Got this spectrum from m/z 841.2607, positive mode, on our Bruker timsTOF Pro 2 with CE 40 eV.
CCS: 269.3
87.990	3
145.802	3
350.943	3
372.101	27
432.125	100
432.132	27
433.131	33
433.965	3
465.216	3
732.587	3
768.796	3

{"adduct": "[2M+Na]+", "formula": "C19H28BrN3O2"}
